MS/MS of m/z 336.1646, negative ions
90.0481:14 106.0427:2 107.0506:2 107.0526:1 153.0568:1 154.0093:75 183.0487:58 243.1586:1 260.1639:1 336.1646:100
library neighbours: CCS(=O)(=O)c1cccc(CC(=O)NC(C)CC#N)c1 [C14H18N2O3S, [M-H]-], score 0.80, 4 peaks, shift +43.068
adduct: [M-H]-
candidate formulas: C18H27NO3S (+2.1 ppm), C14H27NO8 (-5.3 ppm), C13H25F2N5OS (-8.6 ppm), C15H29Cl2N3O (+9.2 ppm); 30 CHNOPSFCl formulas within 10 ppm
formula: C18H27NO3S
smiles: c1cc(S(=O)(=O)CC)ccc1CC(=O)NC1C(C)CCCC1C
instrument: Bruker timsTOF Pro 2
collision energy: 20/40/60 eV combined
ccs: 193.1
